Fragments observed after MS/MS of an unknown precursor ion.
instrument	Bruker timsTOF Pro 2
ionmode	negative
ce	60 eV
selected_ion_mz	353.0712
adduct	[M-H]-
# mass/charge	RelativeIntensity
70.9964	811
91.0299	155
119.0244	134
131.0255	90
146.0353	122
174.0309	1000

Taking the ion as [M-H]-, the neutral mass is 353.0712 + 1.0073 = 354.0785 Da.
10 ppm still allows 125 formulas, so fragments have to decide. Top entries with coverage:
C17H14N4O3S -0.5 ppm, 100%
C10H14N10OS2 -2.5 ppm, 100%
C14H12F2N4O5 +2.5 ppm, 100%
Equally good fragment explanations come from C17H14N4O3S and C10H14N10OS2. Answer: C17H14N4O3S, with -0.5 ppm error and RDBE 13.
Annotated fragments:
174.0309 C8H4N3O2-, loss of C9H9NOS
146.0353 C7H4N3O-, loss of C10H9NO2S
131.0255 C7H3N2O-, loss of C10H10N2O2S
Taken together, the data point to 4-methyl-2-(5-methylfuran-2-yl)-N-(2-oxo-2,3-dihydro-1H-1,3-benzodiazol-5-yl)-1,3-thiazole-5-carboxamide (C17H14N4O3S; Cc1ccc(-c2nc(C)c(C(=O)Nc3ccc4[nH]c(=O)[nH]c4c3)s2)o1).
